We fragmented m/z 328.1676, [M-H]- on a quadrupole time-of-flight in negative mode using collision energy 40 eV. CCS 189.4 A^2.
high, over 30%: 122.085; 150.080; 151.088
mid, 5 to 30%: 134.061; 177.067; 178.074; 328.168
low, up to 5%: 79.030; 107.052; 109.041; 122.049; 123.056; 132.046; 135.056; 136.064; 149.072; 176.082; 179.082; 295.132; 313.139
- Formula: C18H23N3O3
- SMILES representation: COc1cc(C)ccc1CNC(=O)c1c(C)nc(C(C)C)[nH]c1=O
